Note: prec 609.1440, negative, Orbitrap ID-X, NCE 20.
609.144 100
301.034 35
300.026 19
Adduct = [M-H]-
Neutral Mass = 610.1534
Candidate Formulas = C27H30O16 (-3.5 ppm), C21H37Cl2F4O9P (+4.0 ppm), C35H30O6S2 (+4.7 ppm); 507 CHNOPSFCl formulas within 5 ppm
Formula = C27H30O16
Fragments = 301.034 C15H9O7-; 300.026 C15H8O7-
Np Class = Shikimates and Phenylpropanoids; Flavonoids; Flavonols
Smiles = CC1OC(OCC2OC(Oc3c(-c4ccc(O)c(O)c4)oc4cc(O)cc(O)c4c3=O)C(O)C(O)C2O)C(O)C(O)C1O
Name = RUTIN
Reported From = Hypericum perforatum, Styphnolobium japonicum, Vitis vinifera, among others
